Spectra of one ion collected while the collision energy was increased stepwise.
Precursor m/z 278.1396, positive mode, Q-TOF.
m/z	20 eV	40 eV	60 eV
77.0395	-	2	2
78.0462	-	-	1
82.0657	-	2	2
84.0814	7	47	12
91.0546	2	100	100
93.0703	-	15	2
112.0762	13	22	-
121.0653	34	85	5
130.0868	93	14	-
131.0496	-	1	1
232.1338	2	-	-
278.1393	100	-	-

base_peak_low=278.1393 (C15H20NO4+); base_peak_high=91.0546 (C7H7+)
Question: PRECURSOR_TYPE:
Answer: [M+H]+
Question: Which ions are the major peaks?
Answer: 130.0868 C6H12NO2+; 121.0653 C8H9O+; 112.0762 C6H10NO+; 93.0703 C7H9+; 91.0546 C7H7+; 84.0814 C5H10N+
Question: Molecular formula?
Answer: C15H19NO4
Question: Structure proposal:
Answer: COc1ccccc1CC(=O)N1CCC(C)(C(=O)O)C1
Question: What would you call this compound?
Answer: 1-[2-(2-methoxyphenyl)acetyl]-3-methylpyrrolidine-3-carboxylic acid
